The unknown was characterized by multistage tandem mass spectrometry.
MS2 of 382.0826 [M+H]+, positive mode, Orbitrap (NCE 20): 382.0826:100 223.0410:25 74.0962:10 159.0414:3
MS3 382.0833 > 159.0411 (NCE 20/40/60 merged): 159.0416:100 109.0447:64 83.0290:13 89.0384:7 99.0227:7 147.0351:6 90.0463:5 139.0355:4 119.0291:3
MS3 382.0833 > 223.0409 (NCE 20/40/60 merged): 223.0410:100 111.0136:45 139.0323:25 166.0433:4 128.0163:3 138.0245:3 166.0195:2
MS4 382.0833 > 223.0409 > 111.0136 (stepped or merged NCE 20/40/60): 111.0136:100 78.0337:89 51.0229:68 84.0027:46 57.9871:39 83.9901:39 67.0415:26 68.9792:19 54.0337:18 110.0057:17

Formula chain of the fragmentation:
C17H15F3N3O2S+ -(C9H9N3O2S)-> C8H6F3+
- Elemental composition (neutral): C17H14F3N3O2S
- Structure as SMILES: C(Sc1ccnc2c1c(=O)n(C)c(=O)n2C)c1cccc(C(F)(F)F)c1
